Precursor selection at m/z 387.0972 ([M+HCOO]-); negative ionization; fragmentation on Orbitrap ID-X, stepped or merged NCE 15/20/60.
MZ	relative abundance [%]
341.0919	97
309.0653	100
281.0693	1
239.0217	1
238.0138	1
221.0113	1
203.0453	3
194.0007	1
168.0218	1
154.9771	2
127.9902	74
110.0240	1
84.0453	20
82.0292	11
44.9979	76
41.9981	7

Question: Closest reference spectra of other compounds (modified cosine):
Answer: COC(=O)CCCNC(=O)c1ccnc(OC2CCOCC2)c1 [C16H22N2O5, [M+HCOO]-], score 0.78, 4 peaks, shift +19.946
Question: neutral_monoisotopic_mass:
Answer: 342.0982
Question: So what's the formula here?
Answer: C15H19ClN2O5
Question: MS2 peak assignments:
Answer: 341.0919 C15H18ClN2O5-; 309.0653 C14H14ClN2O4-; 44.9979 CHO2-
Question: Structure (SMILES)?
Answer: COC(=O)CCCNC(=O)c1cnc(OC2CCOC2)c(Cl)c1
